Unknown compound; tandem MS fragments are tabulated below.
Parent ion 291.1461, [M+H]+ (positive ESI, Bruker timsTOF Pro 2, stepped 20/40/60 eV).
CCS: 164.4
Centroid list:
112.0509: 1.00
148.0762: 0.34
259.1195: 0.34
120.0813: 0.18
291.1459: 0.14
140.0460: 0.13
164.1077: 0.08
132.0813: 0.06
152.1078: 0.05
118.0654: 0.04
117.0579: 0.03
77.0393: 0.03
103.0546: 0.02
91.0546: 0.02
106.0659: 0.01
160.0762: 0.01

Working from [M+H]+: M = 291.1461 - 1.0073 = 290.1388 Da.
Note: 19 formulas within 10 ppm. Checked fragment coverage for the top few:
C14H18N4O3 +3.2 ppm, 100%
C8H19N8O2P +6.8 ppm, 100%
C9H16F2N8O -9.3 ppm, 80%
Tied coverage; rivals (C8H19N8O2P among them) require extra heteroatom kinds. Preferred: C14H18N4O3, +3.2 ppm, RDBE 8.
MS2 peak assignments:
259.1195 C13H15N4O2+, loss of methanol (CH4O)
148.0762 C9H10NO+, loss of C5H9N3O2
140.0460 C5H6N3O2+, loss of C9H13NO
120.0813 C8H10N+, loss of C6H9N3O3
112.0509 C4H6N3O+, loss of C10H13NO2
Here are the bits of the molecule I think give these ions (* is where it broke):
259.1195 *CCN(C(=O)Cn1ncn(C)c1=O)c1ccccc1
148.0762 *N(CCOC)c1ccccc1
140.0460 *C(=O)Cn1ncn(C)c1=O
120.0813 *CCN(*)c1ccccc1
Taken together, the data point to COCCN(C(=O)Cn1ncn(C)c1=O)c1ccccc1 (C14H18N4O3).
